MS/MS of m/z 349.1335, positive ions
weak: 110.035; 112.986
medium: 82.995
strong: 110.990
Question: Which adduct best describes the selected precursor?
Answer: [M+H]+
Question: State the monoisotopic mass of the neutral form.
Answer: 348.1256
Question: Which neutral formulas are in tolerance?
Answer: C16H20N4O3S (+1.8 ppm), C11H27Cl2N4O2P (+3.9 ppm), C13H21F5N2OS (-9.3 ppm); 88 CHNOPSFCl formulas within 10 ppm
Question: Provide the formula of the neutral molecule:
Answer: C16H20N4O3S
Question: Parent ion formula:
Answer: C16H21N4O3S+
Question: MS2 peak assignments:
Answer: 110.990 C5H3OS+; 110.035 C4H4N3O+; 82.995 C4H3S+
Question: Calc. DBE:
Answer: 9
Question: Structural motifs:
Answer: ester; amide; piperidine; thiophene; pyrazole
Question: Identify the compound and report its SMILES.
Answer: CCOC(=O)c1c[nH]n(C2CCN(C(=O)c3cccs3)CC2)c1=N
Question: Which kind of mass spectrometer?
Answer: Bruker timsTOF Pro 2
Question: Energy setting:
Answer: 60 eV
Question: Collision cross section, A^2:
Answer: 180.3
